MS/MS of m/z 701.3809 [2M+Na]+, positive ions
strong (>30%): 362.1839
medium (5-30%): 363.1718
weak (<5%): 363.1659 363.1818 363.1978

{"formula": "C20H25N3O2", "instrument": "Bruker timsTOF Pro 2", "collision_energy": "20 eV", "ccs": "272.6"}
